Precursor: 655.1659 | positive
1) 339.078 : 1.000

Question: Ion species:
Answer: [2M+Na]+
Question: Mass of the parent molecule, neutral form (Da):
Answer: 316.0882
Question: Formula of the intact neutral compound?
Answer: C16H16N2O3S
Question: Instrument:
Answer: Bruker timsTOF Pro 2
Question: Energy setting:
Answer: 40 eV
Question: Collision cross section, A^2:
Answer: 247.5
